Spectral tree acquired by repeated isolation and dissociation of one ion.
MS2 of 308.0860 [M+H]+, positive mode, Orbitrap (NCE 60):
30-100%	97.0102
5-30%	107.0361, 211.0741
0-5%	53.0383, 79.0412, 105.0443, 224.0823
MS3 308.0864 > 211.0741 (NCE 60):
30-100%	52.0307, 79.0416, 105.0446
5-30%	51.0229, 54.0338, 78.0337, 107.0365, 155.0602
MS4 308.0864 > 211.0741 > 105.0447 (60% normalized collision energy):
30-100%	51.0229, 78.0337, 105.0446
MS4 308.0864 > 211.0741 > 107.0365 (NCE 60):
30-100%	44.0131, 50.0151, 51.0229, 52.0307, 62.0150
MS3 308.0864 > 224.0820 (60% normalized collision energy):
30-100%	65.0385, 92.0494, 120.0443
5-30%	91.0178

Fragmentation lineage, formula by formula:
C17H14N3OS+ -(C5H5S)-> C12H9N3O+ -(C6H4NO)-> C6H5N2+
C17H14N3OS+ -(C4H4S)-> C13H10N3O+
Formula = C17H13N3OS
Smiles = c1cncc(-c2nc3cc(NCc4cccs4)ccc3o2)c1
Name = 2-(pyridin-3-yl)-N-(thiophen-2-ylmethyl)-1,3-benzoxazol-5-amine
